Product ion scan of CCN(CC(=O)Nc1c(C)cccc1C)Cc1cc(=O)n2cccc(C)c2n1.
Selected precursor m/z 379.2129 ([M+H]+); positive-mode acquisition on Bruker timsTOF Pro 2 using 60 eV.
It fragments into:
mass/charge, rel. int., label
92.050, 411, 
94.065, 399, 
109.076, 191, 
119.061, 315, C7H7N2+
122.060, 412, 
133.076, 73, C8H9N2+
134.097, 124, C9H12N+
145.076, 1000, C9H9N2+
147.091, 174, C9H11N2+
159.092, 175, C10H11N2+
160.089, 159, 
171.091, 153, C11H11N2+
173.072, 644, C10H9N2O+
187.087, 92, C11H11N2O+
188.083, 89, C10H10N3O+
